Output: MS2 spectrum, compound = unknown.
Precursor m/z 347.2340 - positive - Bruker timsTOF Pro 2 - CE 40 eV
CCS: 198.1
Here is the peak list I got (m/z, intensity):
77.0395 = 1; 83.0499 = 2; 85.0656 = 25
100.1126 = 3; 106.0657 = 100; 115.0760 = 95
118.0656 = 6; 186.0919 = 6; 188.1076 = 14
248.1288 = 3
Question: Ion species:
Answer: [M+H]+
Question: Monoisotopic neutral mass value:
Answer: 346.2256
Question: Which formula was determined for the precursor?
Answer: C20H31N2O3+
Question: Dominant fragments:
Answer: 115.0760 C6H11O2+; 106.0657 C7H8N+; 85.0656 C5H9O+
Question: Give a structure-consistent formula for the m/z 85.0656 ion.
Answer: C5H9O+
Question: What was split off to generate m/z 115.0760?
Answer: C14H20N2O
Question: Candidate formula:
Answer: C20H30N2O3
Question: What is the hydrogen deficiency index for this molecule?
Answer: 7
Question: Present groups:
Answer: amide, methoxy, tertiary amine, benzene ring, piperidine
Question: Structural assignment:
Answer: COC1(C(=O)Nc2ccc(CN3CCCC(C)C3)cc2)CCOCC1
